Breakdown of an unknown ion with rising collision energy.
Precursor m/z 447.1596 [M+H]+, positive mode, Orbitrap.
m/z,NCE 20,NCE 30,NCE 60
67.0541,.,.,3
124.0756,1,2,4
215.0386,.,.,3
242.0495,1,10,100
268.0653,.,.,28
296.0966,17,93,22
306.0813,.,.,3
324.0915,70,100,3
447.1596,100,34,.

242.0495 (C11H8N5S+) becomes the base peak at high energy, while 447.1596 (C23H23N6O2S+) holds that role at low energy.
1. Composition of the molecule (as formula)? C23H22N6O2S
2. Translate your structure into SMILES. COc1cccc(NC(=O)C2CCN(c3nc4ccc(-c5cncnc5)nc4s3)CC2)c1
3. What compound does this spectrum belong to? N-(3-METHOXYPHENYL)-1-[5-(PYRIMIDIN-5-YL)-[1,3]THIAZOLO[5,4-B]PYRIDIN-2-YL]PIPERIDINE-4-CARBOXAMIDE
